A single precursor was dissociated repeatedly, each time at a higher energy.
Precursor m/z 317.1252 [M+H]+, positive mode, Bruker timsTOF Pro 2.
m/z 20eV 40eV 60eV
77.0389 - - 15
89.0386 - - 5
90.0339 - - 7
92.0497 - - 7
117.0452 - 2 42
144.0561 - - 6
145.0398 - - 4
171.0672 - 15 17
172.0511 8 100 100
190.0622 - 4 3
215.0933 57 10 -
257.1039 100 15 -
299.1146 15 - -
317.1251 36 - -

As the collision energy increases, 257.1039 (C13H13N4O2+) gives way to 172.0511 (C9H6N3O+) as the dominant ion.
Fragments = 299.1146 C15H15N4O3+; 257.1039 C13H13N4O2+; 215.0933 C11H11N4O+; 172.0511 C9H6N3O+; 171.0672 C9H7N4+; 77.0389 C6H5+
Formula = C15H16N4O4
Smiles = O=C(O)CC1COCCN1C(=O)c1ncn(-c2ccccc2)n1
